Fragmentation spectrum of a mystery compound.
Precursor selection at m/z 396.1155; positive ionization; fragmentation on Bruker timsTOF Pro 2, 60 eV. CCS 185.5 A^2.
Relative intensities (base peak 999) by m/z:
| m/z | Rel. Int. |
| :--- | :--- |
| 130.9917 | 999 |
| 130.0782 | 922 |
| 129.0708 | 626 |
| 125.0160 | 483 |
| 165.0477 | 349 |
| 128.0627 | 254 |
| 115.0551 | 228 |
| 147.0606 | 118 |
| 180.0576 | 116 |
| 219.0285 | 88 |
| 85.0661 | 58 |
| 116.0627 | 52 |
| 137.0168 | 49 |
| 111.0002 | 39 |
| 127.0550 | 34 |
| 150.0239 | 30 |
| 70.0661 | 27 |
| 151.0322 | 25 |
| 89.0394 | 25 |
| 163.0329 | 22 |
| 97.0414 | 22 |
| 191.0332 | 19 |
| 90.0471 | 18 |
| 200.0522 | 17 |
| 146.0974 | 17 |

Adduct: [M+H]+. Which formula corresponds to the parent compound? C18H22ClN3O3S. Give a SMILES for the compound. O=S(=O)(c1cnn(C2CCOCC2)c1)N1CCCC1c1cccc(Cl)c1.
